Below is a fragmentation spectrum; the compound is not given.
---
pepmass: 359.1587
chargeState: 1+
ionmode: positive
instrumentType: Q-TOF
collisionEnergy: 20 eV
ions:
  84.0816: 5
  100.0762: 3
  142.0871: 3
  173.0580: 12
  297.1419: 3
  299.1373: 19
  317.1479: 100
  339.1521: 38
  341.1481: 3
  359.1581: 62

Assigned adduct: [M+H]+. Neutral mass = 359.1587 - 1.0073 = 358.1514 Da.
My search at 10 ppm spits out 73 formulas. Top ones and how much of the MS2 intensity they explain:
C12H19FN8O4 +0.3 ppm, 94%
C14H22F4N2O4 -0.4 ppm, 94%
C12H27FN4O3S2 +1.6 ppm, 100%
C17H21F3N2O3 +2.8 ppm, 100%
C11H23FN4O8 +4.0 ppm, 100%
Although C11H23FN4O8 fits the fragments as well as C17H21F3N2O3 does, the formula is C17H21F3N2O3 (+2.8 ppm, RDBE 7).
Fragment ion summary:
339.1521 C17H21F2N2O3+, loss of hydrogen fluoride (FH)
317.1479 C15H20F3N2O2+, loss of ketene (C2H2O)
299.1373 C15H18F3N2O+, loss of C2H4O2
173.0580 C9H8F3+, loss of C8H14N2O3
142.0871 C7H12NO2+, loss of C10H10F3NO
84.0816 C5H10N+, loss of C12H12F3NO3; tetrahydropyridinium (piperidine type)
Here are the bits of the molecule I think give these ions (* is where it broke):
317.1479 *N1CCCC(O)(C(=O)NCc2ccc(C(F)(F)F)cc2C)C1
299.1373 *N1CCCC(*)(C(=O)NCc2ccc(C(F)(F)F)cc2C)C1
173.0580 *Cc1ccc(C(F)(F)F)cc1C
142.0871 *C1(O)CCCN(C(C)=O)C1
The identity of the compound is CC(=O)N1CCCC(O)(C(=O)NCc2ccc(C(F)(F)F)cc2C)C1, formula C17H21F3N2O3.
